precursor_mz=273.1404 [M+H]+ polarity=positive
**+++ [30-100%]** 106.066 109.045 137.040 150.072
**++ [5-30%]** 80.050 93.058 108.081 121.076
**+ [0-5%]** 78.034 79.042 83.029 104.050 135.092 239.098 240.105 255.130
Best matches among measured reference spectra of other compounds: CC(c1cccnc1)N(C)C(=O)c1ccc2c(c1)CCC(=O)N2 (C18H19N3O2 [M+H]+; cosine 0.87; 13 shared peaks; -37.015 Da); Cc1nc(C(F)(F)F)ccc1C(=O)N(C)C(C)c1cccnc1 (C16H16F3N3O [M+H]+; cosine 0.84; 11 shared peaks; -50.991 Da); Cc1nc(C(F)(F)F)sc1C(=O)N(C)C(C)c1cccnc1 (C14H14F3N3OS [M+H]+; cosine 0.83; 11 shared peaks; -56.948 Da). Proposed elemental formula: C16H17FN2O. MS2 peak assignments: 137.040 C8H6FO+, 109.045 C7H6F+, 106.066 C7H8N+. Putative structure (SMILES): Cc1cc(C(=O)N(C)C(C)c2cccnc2)ccc1F. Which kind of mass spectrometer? Bruker timsTOF Pro 2. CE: 40 eV. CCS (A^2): 168.9.
